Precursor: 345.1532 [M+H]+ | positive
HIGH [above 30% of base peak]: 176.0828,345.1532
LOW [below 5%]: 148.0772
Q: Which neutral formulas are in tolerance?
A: C18H18F2N4O (+3.1 ppm), C12H29ClN4OS2 (-3.5 ppm), C13H25FO9 (-6.8 ppm), C14H27Cl2FN2O2 (+7.4 ppm), C13H21FN6O2S (+8.3 ppm); 62 CHNOPSFCl formulas within 10 ppm
Q: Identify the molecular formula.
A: C18H18F2N4O
Q: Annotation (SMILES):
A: O=C(c1ccc(N2CCCC2)nn1)N1CCCc2cc(F)c(F)cc21
Q: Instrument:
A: Bruker timsTOF Pro 2
Q: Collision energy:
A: 20 eV
Q: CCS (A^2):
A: 180.7
